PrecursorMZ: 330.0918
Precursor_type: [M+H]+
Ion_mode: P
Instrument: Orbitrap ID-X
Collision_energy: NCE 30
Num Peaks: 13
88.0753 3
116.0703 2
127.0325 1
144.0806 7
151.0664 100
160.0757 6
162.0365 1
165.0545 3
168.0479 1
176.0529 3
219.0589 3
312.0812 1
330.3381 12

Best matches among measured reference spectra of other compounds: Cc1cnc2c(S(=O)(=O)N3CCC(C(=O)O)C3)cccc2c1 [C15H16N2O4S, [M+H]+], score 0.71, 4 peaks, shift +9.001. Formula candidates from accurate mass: C13H16FN3O4S (-0.1 ppm), C16H15N3O3S (+3.4 ppm), C15H17ClFNO4 (+4.6 ppm); 32 CHNOPSFCl formulas within 5 ppm. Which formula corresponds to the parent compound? C13H16FN3O4S. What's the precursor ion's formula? C13H17FN3O4S+. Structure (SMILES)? CN1c2ccc(F)cc2N(CC(=O)N2CCOCC2)S1(=O)=O.
